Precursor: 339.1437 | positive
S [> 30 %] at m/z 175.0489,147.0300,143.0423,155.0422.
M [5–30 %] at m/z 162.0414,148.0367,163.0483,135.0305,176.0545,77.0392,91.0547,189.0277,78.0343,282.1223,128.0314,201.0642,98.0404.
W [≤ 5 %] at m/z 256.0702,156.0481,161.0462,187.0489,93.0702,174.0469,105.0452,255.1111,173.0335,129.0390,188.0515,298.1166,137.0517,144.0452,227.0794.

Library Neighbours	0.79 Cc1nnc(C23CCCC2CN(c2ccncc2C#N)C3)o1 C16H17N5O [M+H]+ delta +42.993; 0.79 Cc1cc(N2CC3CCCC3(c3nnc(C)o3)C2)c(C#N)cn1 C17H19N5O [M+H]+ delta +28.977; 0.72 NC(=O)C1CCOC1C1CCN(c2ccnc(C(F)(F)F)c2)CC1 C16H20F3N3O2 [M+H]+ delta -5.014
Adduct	[M+H]+
Formula	C16H17F3N4O
Precursor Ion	C16H18F3N4O+
Smiles	Cc1nnc(C23CCCC2CN(c2ccncc2C(F)(F)F)C3)o1
Instrument	Bruker timsTOF Pro 2
Collision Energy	60 eV
Ccs	175.2
